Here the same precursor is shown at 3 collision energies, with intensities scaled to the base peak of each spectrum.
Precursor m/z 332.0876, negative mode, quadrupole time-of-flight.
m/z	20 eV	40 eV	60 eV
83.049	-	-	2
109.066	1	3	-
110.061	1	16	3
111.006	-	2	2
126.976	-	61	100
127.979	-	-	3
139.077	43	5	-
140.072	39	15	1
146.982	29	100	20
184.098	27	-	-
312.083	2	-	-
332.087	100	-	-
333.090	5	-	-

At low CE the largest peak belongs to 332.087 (C15H17ClF2NO3-); by high CE, 126.976 (C6HClF-) is largest.
Question: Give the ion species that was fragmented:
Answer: [M-H]-
Question: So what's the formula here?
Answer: C15H18ClF2NO3
Question: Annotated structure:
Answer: C(CO)C(NC(=O)c1cc(F)c(Cl)cc1F)C1CCOCC1
Question: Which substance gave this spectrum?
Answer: 4-chloro-2,5-difluoro-N-[3-hydroxy-1-(oxan-4-yl)propyl]benzamide
